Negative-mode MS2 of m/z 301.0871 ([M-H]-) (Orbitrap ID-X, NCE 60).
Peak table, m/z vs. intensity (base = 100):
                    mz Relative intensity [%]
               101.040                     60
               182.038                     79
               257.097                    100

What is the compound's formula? C20H14O3
Notes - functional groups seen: ketone; phenol; benzene ring; furan
What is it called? (5-hydroxynaphtho[1,2-b]furan-3-yl)(4-methylphenyl)methanone
Structural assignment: c1cccc2c(O)cc3c(C(=O)c4ccc(C)cc4)coc3c12
